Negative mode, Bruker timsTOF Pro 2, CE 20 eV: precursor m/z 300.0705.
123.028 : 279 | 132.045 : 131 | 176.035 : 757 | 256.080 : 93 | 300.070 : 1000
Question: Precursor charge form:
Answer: [M-H]-
Question: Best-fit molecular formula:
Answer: C16H15NO3S
Question: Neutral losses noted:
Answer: CO2 (carbon dioxide) to 256.080
Question: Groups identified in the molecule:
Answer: carboxylic acid; amide; benzene ring; thiophene
Question: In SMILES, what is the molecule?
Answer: C(=O)(Nc1cc(C(=O)O)ccc1C)c1sccc1C1CC1
